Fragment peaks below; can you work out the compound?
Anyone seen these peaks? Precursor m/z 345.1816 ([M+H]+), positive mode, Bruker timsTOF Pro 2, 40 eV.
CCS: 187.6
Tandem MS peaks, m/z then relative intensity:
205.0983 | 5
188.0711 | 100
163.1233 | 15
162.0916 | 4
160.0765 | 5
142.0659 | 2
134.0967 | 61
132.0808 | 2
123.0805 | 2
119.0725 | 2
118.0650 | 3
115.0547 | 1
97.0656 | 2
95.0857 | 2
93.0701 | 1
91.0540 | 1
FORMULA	C19H24N2O4
SMILES	CN1C(=O)CCc2cc(C(=O)NC3CCOC34CCOCC4)ccc21
NAME	N-{1,8-dioxaspiro[4.5]decan-4-yl}-1-methyl-2-oxo-1,2,3,4-tetrahydroquinoline-6-carboxamide
